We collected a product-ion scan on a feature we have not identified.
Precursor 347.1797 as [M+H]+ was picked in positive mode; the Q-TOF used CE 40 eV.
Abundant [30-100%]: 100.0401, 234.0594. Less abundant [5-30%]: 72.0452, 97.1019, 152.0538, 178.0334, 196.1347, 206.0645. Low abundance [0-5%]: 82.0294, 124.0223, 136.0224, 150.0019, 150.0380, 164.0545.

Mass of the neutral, [M+H]+ basis: 347.1797 - 1.0073 = 346.1724 Da
Mass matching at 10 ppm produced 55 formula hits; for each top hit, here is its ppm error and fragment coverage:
C10H28FN6O2PS +2.4 ppm, 86%
C19H26N2O2S +2.7 ppm, 99%
C11H22N8O5 +3.2 ppm, 97%
C9H24F2N8O2S +3.8 ppm, 83%
Scoring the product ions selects C19H26N2O2S (mass error +2.7 ppm, RDBE 8).
Assign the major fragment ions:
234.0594 C12H12NO2S+, loss of C7H15N
206.0645 C11H12NOS+, loss of C8H15NO
196.1347 C11H18NO2+, loss of C8H9NS
178.0334 C9H8NOS+, loss of C10H19NO
152.0538 C8H10NS+, loss of C11H17NO2
100.0401 C4H6NO2+, loss of C15H21NS
97.1019 C7H13+, loss of C12H14N2O2S
82.0294 C4H4NO+, loss of C15H23NOS
72.0452 C3H6NO+, loss of C16H21NOS
The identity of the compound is CCC1(CNC(=O)CCC(=O)N2CCSc3ccccc32)CCC1, formula C19H26N2O2S.
